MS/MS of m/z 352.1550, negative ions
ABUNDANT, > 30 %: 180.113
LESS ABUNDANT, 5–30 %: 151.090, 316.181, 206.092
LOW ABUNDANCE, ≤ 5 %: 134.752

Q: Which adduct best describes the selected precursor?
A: [M+Cl]-
Q: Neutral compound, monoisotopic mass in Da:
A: 317.1852
Q: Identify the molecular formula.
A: C16H23N5O2
Q: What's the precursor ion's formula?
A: C16H23ClN5O2-
Q: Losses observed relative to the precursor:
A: ClH (hydrogen chloride) to 316.181
Q: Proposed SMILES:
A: CCc1n[nH]c(=O)c(CNC(=O)NCCn2cccc2)c1CC
Q: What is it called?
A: 1-[(5,6-diethyl-3-oxo-2,3-dihydropyridazin-4-yl)methyl]-3-[2-(1H-pyrrol-1-yl)ethyl]urea
Q: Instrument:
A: Bruker timsTOF Pro 2
Q: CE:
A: 20/40/60 eV combined
Q: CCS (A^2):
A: 189.5
